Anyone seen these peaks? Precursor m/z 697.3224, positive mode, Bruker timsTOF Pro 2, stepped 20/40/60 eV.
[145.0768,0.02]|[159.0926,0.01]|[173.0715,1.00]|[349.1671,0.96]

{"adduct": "[2M+H]+", "formula": "C20H20N4O2", "smiles": "c1(C(=O)Nc2ccccc2N2CCCC2=O)ccc2c(c1)nc(C)n2C"}
